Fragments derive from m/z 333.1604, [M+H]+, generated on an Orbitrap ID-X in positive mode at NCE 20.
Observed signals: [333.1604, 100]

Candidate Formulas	C8H19F3N8O3 (-0.3 ppm), C12H22FN6O2P (+1.6 ppm), C9H23F2N6O3P (-1.8 ppm), C21H20N2O2 (+1.9 ppm), C19H25O3P (-3.0 ppm); 26 CHNOPSFCl formulas within 5 ppm
Formula	C21H20N2O2
Name	ROCK inhibitor-2
Smiles	CC(NC(=O)c1ccc(-c2ccncc2)cc1)c1cccc(OC)c1
